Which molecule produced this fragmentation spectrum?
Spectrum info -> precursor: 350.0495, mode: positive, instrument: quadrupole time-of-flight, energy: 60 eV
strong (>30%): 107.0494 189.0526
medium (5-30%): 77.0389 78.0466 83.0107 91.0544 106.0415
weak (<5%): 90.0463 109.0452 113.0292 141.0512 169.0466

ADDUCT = [M+H]+
NEUTRAL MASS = 349.0418
PRECURSOR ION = C14H15F3NO2S2+
FRAGMENTS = 189.0526 C9H8F3O+, 113.0292 C5H7NS+, 107.0494 C7H7O+, 106.0415 C7H6O+, 91.0544 C7H7+, 83.0107 C2H2F3+, 78.0466 C6H6+, 77.0389 C6H5+
DIAGNOSTIC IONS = 107.0494 = hydroxybenzyl, 91.0544 = benzyl/tropylium, 77.0389 = phenyl
FORMULA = C14H14F3NO2S2
RDBE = 7
GROUPS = benzene ring; thiazole; trifluoromethyl
NAME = 2-methyl-4-({[4-(2,2,2-trifluoroethoxy)phenyl]methanesulfinyl}methyl)-1,3-thiazole
SMILES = Cc1nc(CS(=O)Cc2ccc(OCC(F)(F)F)cc2)cs1
